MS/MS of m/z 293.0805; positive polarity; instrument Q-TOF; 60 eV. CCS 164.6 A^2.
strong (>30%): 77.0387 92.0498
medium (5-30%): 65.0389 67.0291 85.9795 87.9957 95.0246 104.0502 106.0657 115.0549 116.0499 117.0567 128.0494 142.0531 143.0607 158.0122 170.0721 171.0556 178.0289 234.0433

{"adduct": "[M+H]+", "formula": "C13H13ClN4O2", "groups": "amide; benzene ring; aryl chloride", "smiles": "CNC(=O)CNc1cnn(-c2ccccc2)c(=O)c1Cl"}
